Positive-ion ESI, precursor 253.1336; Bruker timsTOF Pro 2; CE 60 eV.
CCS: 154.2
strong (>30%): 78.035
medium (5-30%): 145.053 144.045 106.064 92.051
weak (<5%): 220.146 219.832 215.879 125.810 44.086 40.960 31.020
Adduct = [M+H-NH3]+
Formula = C16H19N3O
Fragments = 106.064 C7H8N+; 92.051 C6H6N+; 78.035 C5H4N+
Smiles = CN(CCc1ccccn1)C(=O)C(N)c1ccccc1
